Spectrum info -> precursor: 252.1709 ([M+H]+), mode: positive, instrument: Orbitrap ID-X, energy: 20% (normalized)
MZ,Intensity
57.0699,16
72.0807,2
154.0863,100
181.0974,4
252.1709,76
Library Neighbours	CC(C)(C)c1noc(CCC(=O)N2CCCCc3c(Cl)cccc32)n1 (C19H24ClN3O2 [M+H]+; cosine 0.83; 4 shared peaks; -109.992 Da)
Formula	C13H21N3O2
Precursor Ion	C13H22N3O2+
Fragments	181.0974 C9H13N2O2+; 57.0699 C4H9+
Smiles	CC(C)(C)c1noc(CCC(=O)N2CCCC2)n1
Name	3-(3-tert-butyl-1,2,4-oxadiazol-5-yl)-1-(pyrrolidin-1-yl)propan-1-one
